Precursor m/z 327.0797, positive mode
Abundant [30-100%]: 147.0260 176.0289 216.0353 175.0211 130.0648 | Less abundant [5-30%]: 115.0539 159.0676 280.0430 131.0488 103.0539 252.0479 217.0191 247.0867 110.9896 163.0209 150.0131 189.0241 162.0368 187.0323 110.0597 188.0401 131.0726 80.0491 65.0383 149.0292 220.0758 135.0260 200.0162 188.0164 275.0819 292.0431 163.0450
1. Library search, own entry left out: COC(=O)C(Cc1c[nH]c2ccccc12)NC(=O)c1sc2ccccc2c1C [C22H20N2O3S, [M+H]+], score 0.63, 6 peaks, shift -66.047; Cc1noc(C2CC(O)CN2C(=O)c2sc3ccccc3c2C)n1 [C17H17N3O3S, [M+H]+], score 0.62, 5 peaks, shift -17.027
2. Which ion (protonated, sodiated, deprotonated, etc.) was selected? [M+H]+
3. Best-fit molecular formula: C17H14N2O3S
4. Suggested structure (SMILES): C(O)(CNc1nc2ccccc2o1)c1ccc(-c2ccco2)s1
5. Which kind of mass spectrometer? Orbitrap ID-X
6. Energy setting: NCE 60
